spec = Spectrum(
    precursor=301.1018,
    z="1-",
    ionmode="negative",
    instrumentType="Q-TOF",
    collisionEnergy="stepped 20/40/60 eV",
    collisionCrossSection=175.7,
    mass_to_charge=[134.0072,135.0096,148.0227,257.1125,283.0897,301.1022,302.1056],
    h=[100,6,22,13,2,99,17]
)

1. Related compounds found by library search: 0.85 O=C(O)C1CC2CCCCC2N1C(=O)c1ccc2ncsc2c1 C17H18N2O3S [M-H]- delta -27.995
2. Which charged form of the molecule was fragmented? [M-H]-
3. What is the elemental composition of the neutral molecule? C16H18N2O2S
4. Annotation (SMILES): O=C(O)C1C2CCCC2CN1Cc1nc2ccccc2s1
